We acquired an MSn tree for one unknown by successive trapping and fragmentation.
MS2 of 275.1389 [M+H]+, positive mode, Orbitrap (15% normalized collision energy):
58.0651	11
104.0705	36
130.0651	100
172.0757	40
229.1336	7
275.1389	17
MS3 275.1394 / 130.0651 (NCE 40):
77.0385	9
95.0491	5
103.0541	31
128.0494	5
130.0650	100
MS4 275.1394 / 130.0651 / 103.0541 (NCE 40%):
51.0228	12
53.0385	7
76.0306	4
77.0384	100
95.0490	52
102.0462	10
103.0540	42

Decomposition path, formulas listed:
C15H19N2O3+, minus C6H11NO3 gives C9H8N+, minus CHN gives C8H7+
{"formula": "C15H18N2O3", "class": "Carboxylic acids and derivatives / Amino acids, peptides, and analogues", "smiles": "CCC(NC(=O)CCc1c[nH]c2ccccc12)C(=O)O"}
